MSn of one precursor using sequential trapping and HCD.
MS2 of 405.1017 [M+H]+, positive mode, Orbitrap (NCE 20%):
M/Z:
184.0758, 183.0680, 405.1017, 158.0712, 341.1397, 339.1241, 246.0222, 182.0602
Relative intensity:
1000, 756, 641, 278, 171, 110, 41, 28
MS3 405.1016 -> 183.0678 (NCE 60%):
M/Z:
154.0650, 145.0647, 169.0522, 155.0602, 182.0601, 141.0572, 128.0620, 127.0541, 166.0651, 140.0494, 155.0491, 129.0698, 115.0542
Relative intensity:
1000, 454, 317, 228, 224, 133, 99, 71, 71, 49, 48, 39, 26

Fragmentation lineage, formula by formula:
C21H17N4O3S+ -(C9H8N3O2S)-> C12H9NO+
Question: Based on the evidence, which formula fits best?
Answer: C21H16N4O3S
Question: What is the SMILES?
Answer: CN1C(=O)c2cccc3c(S(=O)(=O)Nc4cc(-c5ccccc5)[nH]n4)ccc1c23
